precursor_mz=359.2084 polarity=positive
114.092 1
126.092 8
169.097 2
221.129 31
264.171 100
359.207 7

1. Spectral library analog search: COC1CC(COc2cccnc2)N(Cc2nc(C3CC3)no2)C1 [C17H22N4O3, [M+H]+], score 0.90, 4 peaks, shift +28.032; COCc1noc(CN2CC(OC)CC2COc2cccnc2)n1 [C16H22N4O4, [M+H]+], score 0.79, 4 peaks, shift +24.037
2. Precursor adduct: [M+H]+
3. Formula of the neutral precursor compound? C19H26N4O3
4. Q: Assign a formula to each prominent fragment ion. 264.171 C14H22N3O2+; 221.129 C12H17N2O2+; 126.092 C7H12NO+
5. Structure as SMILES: COC1CC(COc2cccnc2)N(Cc2nc(C3CCCC3)no2)C1
6. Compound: 3-{[(2S,4R)-1-[(3-cyclopentyl-1,2,4-oxadiazol-5-yl)methyl]-4-methoxypyrrolidin-2-yl]methoxy}pyridine
7. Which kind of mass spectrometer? Bruker timsTOF Pro 2
8. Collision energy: 20 eV
9. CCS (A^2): 185.6
